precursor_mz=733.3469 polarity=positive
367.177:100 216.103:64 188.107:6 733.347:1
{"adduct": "[2M+H]+", "neutral_mass": "366.1692", "formula": "C20H22N4O3", "fragments": "367.177 C20H23N4O3+, 216.103 C13H14NO2+, 188.107 C12H14NO+", "smiles": "NC(=O)Nc1cccc(NC(=O)C2CCCN2C(=O)Cc2ccccc2)c1", "instrument": "Bruker timsTOF Pro 2", "collision_energy": "20 eV", "ccs": "260.2"}
